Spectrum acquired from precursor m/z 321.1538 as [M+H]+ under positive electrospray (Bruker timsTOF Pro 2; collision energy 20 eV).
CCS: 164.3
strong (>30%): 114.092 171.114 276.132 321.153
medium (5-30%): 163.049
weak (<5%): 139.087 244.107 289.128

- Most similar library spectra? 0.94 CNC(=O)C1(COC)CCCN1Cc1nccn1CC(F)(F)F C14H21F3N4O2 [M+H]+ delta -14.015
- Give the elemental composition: C13H19F3N4O2
- Any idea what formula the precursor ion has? C13H20F3N4O2+
- MS2 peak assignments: 289.128 C12H16F3N4O+, 276.132 C12H17F3N3O+, 171.114 C8H15N2O2+, 163.049 C6H6F3N2+, 114.092 C6H12NO+
- Elucidated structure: NC(=O)C1(COC)CCCN1Cc1nccn1CC(F)(F)F
- Library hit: 2-(methoxymethyl)-1-{[1-(2,2,2-trifluoroethyl)-1H-imidazol-2-yl]methyl}pyrrolidine-2-carboxamide
